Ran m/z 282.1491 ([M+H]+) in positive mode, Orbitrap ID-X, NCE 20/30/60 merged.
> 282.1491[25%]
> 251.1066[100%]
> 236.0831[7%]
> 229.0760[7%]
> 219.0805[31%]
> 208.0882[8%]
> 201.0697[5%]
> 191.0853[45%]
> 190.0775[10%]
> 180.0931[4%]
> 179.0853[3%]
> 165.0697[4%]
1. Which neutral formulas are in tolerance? C18H19NO2 (+0.9 ppm), C12H25Cl2N3 (-2.6 ppm), C15H20FNO3 (-3.2 ppm); 10 CHNOPSFCl formulas within 5 ppm
2. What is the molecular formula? C18H19NO2
3. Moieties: phenol; methoxy; tertiary amine; benzene ring
4. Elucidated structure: COc1cc2c3c(c1O)-c1ccccc1CC3N(C)CC2
5. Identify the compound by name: (-)-Lirinidine
